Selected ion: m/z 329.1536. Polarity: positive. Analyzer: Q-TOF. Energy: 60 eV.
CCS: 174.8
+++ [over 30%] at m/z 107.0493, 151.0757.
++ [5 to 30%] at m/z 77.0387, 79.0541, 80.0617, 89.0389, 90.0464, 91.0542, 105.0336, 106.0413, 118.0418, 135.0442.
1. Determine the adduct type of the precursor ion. [M+H]+
2. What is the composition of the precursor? C15H25N2O4S+
3. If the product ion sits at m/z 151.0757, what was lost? C6H14N2O2S
4. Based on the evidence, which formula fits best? C15H24N2O4S
5. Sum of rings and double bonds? 5
6. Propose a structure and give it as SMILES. CNS(=O)(=O)C1CCCN(Cc2ccc(OC)c(OC)c2)C1
